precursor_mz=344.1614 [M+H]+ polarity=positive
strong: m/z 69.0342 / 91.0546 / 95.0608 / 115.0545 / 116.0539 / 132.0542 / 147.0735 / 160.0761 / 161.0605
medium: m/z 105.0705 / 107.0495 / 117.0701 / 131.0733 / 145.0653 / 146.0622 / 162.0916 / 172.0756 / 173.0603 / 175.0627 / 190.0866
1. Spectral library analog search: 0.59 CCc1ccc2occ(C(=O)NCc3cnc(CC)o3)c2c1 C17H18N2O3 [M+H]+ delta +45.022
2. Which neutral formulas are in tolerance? C18H21N3O4 (+2.7 ppm), C13H21F4N3O3 (+6.5 ppm), C18H22ClN5 (-6.6 ppm); 51 CHNOPSFCl formulas within 10 ppm
3. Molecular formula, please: C18H21N3O4
4. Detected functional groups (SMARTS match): carboxylic acid, amide, methoxy, benzene ring, pyrazole
5. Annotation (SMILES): COc1ccc(C(=O)O)c2c1CN(C(=O)CC(C)n1cccn1)CC2
6. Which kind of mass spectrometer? Bruker timsTOF Pro 2
7. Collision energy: 60 eV
8. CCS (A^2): 183.8
